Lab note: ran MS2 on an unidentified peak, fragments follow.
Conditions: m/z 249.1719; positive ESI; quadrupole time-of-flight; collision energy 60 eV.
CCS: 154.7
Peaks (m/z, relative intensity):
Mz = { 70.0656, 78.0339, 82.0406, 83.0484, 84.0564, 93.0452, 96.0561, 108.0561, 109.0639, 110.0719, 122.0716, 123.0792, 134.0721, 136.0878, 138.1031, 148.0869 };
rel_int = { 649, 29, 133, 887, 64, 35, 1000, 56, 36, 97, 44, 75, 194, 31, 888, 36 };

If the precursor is [M+H]+, then M = 249.1719 - 1.0073 = 248.1646 Da.
The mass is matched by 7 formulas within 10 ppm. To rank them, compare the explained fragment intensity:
C13H20N4O +3.7 ppm, 100%
C11H25N2O2P -3.0 ppm, 96%
C10H21FN4O2 -0.9 ppm, 48%
C10H24N4OS -9.9 ppm, 38%
C12H25ClN2O -3.7 ppm, 25%
Since C13H20N4O explains more fragment intensity than any rival, it was chosen (+3.7 ppm, RDBE 6).
How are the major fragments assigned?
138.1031 C7H12N3+, loss of C6H9NO
134.0721 C7H8N3+, loss of C6H13NO
110.0719 C5H8N3+, loss of C8H13NO
96.0561 C4H6N3+, loss of C9H15NO
83.0484 C5H7O+, loss of C8H14N4
82.0406 C3H4N3+, loss of C10H17NO
70.0656 C4H8N+, loss of C9H13N3O; pyrrolinium (proline/pyrrolidine immonium)
Each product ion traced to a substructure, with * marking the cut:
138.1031 *c1nnc2n1CCCCC2
134.0721 *c1nnc2n1CCCCC2
70.0656 *C1CCCN1*
These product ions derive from CC(=O)N1CCCC1c1nnc2n1CCCCC2, molecular formula C13H20N4O.
